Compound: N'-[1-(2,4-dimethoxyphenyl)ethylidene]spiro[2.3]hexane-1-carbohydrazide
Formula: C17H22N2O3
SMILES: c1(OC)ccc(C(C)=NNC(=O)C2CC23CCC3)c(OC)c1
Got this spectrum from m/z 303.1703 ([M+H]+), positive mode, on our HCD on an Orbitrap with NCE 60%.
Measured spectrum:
         mz  I(rel) (%)
=======================
   163.0628         100
   122.0362          86
   148.0393          64
   178.0865          59
    95.0490          56
    79.0541          49
   125.0596          27
    77.0384          27
   150.0549          26
    81.0697          25
   121.0647          18
   136.0758          18
